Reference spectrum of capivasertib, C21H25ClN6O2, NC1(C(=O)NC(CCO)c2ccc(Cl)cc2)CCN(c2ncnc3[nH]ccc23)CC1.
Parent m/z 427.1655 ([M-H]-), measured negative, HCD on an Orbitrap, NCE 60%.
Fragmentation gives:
41.998 165
70.066 74
91.030 133
132.044 66
133.052 999
145.052 594
